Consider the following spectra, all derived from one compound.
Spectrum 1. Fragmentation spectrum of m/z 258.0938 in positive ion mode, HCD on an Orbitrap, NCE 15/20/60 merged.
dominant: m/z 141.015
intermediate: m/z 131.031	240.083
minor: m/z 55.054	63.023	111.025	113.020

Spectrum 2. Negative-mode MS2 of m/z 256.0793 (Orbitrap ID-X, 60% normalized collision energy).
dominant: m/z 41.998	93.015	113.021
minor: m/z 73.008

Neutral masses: 257.0865 from 258.0938 as [M+H]+, 257.0866 from 256.0793 as [M-H]-.
Formula: C12H13F2NO3
Fragments: from the [M+H]+ precursor, 240.083 C12H12F2NO2+, 141.015 C7H3F2O+
Smiles: O=C(O)CCCCNC(=O)c1cc(F)ccc1F
